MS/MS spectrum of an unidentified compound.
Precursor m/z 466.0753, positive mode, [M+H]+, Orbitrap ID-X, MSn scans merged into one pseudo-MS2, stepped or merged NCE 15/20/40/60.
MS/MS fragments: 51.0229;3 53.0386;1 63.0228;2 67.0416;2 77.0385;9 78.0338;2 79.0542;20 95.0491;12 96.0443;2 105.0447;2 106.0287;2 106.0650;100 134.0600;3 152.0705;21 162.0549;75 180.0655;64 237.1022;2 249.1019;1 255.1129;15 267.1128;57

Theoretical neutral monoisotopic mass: 465.0688
State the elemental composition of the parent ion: C23H21BrN3O3+
What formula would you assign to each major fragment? 267.1128 C16H15N2O2+, 255.1129 C15H15N2O2+, 162.0549 C9H8NO2+, 106.0650 C7H8N+, 79.0542 C6H7+, 77.0385 C6H5+
Ion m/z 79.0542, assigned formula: C6H7+
Product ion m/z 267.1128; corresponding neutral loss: C7H6BrNO
What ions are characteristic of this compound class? 77.0385 = phenyl
Molecular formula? C23H20BrN3O3
Anyone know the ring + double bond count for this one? 15
Structural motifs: amide; benzene ring; pyridine; aryl bromide
Give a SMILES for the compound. O=C(NCc1ccc(NC(=O)c2cc3c([nH]c2=O)CCC3)cc1)c1ccc(Br)cc1
